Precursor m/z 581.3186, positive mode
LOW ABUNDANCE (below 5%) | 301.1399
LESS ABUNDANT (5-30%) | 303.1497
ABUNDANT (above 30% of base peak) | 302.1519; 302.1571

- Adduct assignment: [2M+Na]+
- What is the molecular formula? C16H22FNO2
- MS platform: Bruker timsTOF Pro 2
- Which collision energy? 20 eV
- Collision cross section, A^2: 244.9
